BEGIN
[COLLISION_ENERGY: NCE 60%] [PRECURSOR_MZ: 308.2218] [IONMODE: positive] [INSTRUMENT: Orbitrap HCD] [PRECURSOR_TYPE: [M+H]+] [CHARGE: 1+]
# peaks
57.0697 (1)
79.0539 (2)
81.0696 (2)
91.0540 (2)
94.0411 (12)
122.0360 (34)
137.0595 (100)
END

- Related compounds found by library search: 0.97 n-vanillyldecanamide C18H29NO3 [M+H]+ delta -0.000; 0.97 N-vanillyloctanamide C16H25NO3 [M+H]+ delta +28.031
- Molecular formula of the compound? C18H29NO3
- Predicted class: Methoxyphenols
- What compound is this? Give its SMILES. c1(O)ccc(CNC(=O)CCCCCCC(C)C)cc1OC
- So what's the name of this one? Dihydrocapsaicin
- Typical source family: Solanaceae
